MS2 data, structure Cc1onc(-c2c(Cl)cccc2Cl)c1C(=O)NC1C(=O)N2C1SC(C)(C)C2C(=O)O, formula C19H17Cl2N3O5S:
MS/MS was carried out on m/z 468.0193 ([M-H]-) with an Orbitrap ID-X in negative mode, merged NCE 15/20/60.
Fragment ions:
<pre>
> 326.9757   100
> 290.9991   30
> 83.0133   8
> 41.9981   7
> 424.0283   6
> 247.9930   4
> 74.9905   3
> 191.0008   3
> 388.0517   3
> 233.0113   2
> 82.0292   2
</pre>
